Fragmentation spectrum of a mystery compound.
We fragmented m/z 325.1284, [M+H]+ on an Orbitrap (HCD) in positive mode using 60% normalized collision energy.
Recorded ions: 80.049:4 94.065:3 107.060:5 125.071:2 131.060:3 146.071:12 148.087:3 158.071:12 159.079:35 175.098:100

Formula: C17H16N4O3
Smiles: N(Cc1ccc(-n2ccnc2)nc1)C(=O)c1cc(OC)ccc1O
